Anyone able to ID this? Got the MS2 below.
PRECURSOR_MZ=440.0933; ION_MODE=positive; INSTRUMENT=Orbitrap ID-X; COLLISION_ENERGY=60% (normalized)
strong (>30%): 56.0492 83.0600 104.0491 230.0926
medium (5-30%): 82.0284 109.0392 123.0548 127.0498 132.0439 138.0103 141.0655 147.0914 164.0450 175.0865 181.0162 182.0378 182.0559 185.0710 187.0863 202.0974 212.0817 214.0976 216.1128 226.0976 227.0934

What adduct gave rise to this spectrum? [M+H]+
Monoisotopic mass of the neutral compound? 439.0870
Formula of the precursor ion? C21H19ClN5O2S+
Key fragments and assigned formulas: 216.1128 C12H14N3O+; 214.0976 C12H12N3O+; 212.0817 C12H10N3O+; 182.0378 C7H8N3OS+; 147.0914 C9H11N2+; 109.0392 C5H5N2O+; 104.0491 C7H6N+; 83.0600 C4H7N2+
Which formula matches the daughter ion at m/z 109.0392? C5H5N2O+
Which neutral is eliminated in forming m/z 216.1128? C9H5ClN2OS
What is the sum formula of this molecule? C21H18ClN5O2S
Degrees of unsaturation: 15
Which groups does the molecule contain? lactam, thioether, benzene ring, pyrazole, aryl chloride
SMILES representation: Cc1c(N=C2SCC(=O)N2N=Cc2ccccc2Cl)c(=O)n(-c2ccccc2)n1C
